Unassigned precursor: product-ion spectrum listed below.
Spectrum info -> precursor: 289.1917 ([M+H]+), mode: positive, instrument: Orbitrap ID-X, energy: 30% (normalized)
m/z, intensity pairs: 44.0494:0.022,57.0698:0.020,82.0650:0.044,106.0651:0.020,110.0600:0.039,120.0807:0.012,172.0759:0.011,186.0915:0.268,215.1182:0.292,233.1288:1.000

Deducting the [M+H]+ adduct from the precursor gives 289.1917 - 1.0073 = 288.1844 Da.
With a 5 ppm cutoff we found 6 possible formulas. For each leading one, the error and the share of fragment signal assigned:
C10H24N8S -0.1 ppm, 7%
C17H24N2O2 +2.2 ppm, 100%
C7H22F2N8O2 +3.6 ppm, 94%
C17H24N2O2 is favoured by the fragmentation data (+2.2 ppm; RDBE 7).
Can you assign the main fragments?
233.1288 C13H17N2O2+, loss of butene (C4H8)
215.1182 C13H15N2O+, loss of C4H10O
186.0915 C12H12NO+, loss of C5H13NO
110.0600 C6H8NO+, loss of C11H17NO
82.0650 C5H8N+, loss of C12H17NO2
Bond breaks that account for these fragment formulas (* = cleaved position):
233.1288 *OC(=O)C12CNCC1CN(c1ccccc1)C2
215.1182 *C(=O)C12CNCC1CN(c1ccccc1)C2
These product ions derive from CC(C)(C)OC(=O)C12CNCC1CN(c1ccccc1)C2, molecular formula C17H24N2O2.
